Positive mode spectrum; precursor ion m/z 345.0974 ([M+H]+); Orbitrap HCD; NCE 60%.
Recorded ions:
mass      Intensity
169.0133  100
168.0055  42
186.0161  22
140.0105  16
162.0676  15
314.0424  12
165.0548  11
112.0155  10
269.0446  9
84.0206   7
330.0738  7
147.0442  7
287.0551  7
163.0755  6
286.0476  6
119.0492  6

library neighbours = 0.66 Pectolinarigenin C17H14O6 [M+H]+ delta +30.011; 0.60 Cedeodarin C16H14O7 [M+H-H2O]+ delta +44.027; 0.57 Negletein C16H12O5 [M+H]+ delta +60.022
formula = C18H16O7
neutral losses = CH3 (a methyl radical) to 330.0738
rdbe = 11
np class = Shikimates and Phenylpropanoids / Flavonoids / Flavones
groups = phenol; methoxy; benzene ring
smiles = COc1ccc(-c2cc(=O)c3c(O)c(OC)c(O)cc3o2)cc1OC
name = Eupatilin
main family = Asteraceae
